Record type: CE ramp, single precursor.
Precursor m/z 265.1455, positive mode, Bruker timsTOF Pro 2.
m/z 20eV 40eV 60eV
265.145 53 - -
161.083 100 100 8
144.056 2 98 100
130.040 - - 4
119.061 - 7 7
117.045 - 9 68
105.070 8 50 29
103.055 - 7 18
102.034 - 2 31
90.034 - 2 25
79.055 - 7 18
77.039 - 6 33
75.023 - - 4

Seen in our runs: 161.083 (C8H9N4+) tops the low-energy scan, 144.056 (C8H6N3+) tops the high-energy scan.
Adduct	[M+H]+
Fragments	161.083 C8H9N4+; 144.056 C8H6N3+; 105.070 C8H9+; 103.055 C8H7+; 102.034 C7H4N+; 79.055 C6H7+; 77.039 C6H5+
Formula	C16H16N4
Name	N4-(1-phenylethyl)quinazoline-2,4-diamine
Smiles	CC(Nc1nc(N)nc2ccccc12)c1ccccc1
